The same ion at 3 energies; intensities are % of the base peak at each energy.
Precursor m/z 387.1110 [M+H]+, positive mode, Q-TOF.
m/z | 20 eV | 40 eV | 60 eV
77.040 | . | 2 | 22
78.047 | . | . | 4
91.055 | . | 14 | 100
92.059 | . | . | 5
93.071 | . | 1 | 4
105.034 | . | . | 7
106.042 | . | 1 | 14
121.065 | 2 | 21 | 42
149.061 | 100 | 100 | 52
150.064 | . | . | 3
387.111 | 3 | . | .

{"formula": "C16H17F3N4O2S", "smiles": "COc1cc(C(=O)N2CCN(c3nnc(C(F)(F)F)s3)CC2)ccc1C"}
